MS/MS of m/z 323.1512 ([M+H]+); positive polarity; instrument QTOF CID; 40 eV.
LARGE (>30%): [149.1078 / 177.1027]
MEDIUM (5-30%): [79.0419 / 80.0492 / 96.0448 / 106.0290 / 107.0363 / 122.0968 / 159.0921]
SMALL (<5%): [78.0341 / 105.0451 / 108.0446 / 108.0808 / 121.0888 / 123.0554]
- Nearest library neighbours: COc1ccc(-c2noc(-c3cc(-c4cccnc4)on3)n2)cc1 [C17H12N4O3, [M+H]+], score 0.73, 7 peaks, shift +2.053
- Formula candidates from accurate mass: C9H20FN8O2P (+2.6 ppm), C18H18N4O2 (+2.9 ppm), C14H26O6S (-3.4 ppm), C13H24FN2O4P (-5.7 ppm); 38 CHNOPSFCl formulas within 10 ppm
- Based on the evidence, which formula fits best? C18H18N4O2
- Product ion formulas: 177.1027 C10H13N2O+; 159.0921 C10H11N2+; 149.1078 C9H13N2+; 106.0290 C6H4NO+; 79.0419 C5H5N+
- Propose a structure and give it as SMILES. CC(C)C(NC(=O)c1ccncc1)c1nc(-c2ccccc2)no1
